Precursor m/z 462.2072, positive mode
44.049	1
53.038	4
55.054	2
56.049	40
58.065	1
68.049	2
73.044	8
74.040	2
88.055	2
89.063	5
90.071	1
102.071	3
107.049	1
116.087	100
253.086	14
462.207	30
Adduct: [M+H]+
Formula: C28H28FNO4
Fragments: 253.086 C16H13O3+; 116.087 C6H11FN+; 56.049 C3H6N+
Class: Flavonoids / Hydroxyflavonoids
Groups: phenol, tertiary amine, benzene ring
Smiles: CC1=C(c2cccc(O)c2)C(c2ccc(OCCN3CC(CF)C3)cc2)Oc2ccc(O)cc21
Instrument: Orbitrap ID-X
Collision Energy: stepped or merged NCE 20/45/60
